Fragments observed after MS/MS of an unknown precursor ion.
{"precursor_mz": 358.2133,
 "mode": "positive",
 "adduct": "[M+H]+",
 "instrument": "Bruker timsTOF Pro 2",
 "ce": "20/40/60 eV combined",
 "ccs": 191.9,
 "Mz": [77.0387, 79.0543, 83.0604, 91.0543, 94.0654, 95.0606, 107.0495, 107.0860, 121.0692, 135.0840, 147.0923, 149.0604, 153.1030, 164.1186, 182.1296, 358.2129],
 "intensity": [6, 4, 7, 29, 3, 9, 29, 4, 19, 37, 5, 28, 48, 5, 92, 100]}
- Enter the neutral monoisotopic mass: 357.2052
- Can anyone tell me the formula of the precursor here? C20H28N3O3+
- Assign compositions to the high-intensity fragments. 182.1296 C9H16N3O+; 153.1030 C8H13N2O+; 107.0495 C7H7O+
- Suggest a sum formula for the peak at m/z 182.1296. C9H16N3O+
- Neutral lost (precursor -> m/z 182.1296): C11H12O2
- Informative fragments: 91.0543 = benzyl/tropylium, 77.0387 = phenyl
- what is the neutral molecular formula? C20H27N3O3
- DBE: 9
- Functional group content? amide, alcohol, benzene ring, pyrrolidine, pyrazole
- Give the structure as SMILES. CCOc1ccccc1CCC(=O)N1CC(CO)C(c2cnn(C)c2)C1
- Name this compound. 3-(2-ethoxyphenyl)-1-[(3S,4R)-3-(hydroxymethyl)-4-(1-methyl-1H-pyrazol-4-yl)pyrrolidin-1-yl]propan-1-one
